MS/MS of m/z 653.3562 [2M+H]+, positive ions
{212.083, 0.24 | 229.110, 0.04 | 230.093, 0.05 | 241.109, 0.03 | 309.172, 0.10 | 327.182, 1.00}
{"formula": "C18H22N4O2", "fragments": "327.182 C18H23N4O2+, 309.172 C18H21N4O+, 229.110 C12H13N4O+, 212.083 C12H10N3O+", "smiles": "Cc1ccc(Nc2cccc(C(=O)NCC(O)C3CCC3)c2)nn1", "instrument": "Bruker timsTOF Pro 2", "collision_energy": "40 eV", "ccs": "254.6"}
